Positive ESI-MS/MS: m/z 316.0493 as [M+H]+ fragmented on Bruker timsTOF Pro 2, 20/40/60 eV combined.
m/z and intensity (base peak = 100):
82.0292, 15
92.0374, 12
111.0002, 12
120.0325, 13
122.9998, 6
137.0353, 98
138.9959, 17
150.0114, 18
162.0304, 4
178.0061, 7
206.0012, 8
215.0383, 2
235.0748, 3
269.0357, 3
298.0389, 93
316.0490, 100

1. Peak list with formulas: 298.0389 C15H9ClN3O2+, 150.0114 C8H5ClN+, 137.0353 C6H5N2O2+
2. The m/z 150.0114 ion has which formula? C8H5ClN+
3. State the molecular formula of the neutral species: C15H10ClN3O3
4. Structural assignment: O=C(Nc1cnccc1O)c1cc(-c2cccc(Cl)c2)on1
5. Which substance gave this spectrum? 5-(3-chlorophenyl)-N-(4-hydroxypyridin-3-yl)-1,2-oxazole-3-carboxamide
